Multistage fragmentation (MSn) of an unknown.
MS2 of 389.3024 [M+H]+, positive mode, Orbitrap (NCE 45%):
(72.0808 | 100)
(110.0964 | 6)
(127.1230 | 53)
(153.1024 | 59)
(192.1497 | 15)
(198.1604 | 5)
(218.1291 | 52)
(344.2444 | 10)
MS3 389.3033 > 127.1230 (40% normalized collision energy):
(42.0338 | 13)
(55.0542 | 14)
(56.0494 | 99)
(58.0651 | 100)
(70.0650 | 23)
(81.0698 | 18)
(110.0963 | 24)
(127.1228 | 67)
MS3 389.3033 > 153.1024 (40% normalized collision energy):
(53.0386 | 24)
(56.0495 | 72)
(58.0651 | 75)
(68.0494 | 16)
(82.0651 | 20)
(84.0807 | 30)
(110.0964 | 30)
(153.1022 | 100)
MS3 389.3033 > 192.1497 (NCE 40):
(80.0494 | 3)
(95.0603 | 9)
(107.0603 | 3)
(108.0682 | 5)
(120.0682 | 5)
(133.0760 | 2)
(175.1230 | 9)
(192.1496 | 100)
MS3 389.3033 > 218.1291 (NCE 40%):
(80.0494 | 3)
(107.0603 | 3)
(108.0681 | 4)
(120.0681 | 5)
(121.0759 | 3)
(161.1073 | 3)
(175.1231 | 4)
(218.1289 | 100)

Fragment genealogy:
C21H37N6O+ -(C14H22N4O)-> C7H15N2+
C21H37N6O+ -(C13H24N4)-> C8H13N2O+
C21H37N6O+ -(C10H19N3O)-> C11H18N3+
C21H37N6O+ -(C9H21N3)-> C12H16N3O+
{"formula": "C21H36N6O", "smiles": "CN(C)CCN1CCC(NC(=O)NCC2CCN(c3ccncc3)CC2)CC1"}
